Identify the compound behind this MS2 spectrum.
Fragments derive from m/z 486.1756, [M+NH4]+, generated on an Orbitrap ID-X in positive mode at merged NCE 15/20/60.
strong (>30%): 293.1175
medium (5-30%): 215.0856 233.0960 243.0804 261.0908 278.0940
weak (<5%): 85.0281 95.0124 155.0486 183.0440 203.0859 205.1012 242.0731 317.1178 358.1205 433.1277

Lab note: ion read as [M+NH4]+, so M = 486.1756 - 18.0338 = 468.1418 Da.
How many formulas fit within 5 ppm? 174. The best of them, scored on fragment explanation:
C19H17FN10O4 -0.1 ppm, 98%
C11H18F6N10O4 +0.2 ppm, 98%
C26H23ClF2N2O2 +0.3 ppm, 98%
C25H24O9 -0.6 ppm, 98%
C25H23F2N2O3P +0.7 ppm, 98%
Tied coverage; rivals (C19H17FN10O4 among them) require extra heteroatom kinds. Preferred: C25H24O9, -0.6 ppm, RDBE 14.
Interpreting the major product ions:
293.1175 C19H17O3+, loss of C6H11NO6
278.0940 C18H14O3+, loss of C7H14NO6
261.0908 C18H13O2+, loss of C7H15NO7
243.0804 C18H11O+, loss of C7H17NO8
215.0856 C17H11+, loss of C8H17NO9
Matched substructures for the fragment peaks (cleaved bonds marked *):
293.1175 *Oc1cc(-c2ccccc2)c(OC)c(O)c1-c1ccccc1
278.0940 *Oc1cc(-c2ccccc2)c(O*)c(O)c1-c1ccccc1
243.0804 *c1cc(-c2ccccc2)c(*)c(O)c1-c1ccccc1
What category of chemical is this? Benzene and substituted derivatives / Terphenyls
Which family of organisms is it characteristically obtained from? Streptomycetaceae
Name: Echoside B; Formula: C25H24O9; SMILES: COc1c(-c2ccccc2)cc(OC2OC(C(=O)O)C(O)C(O)C2O)c(-c2ccccc2)c1O
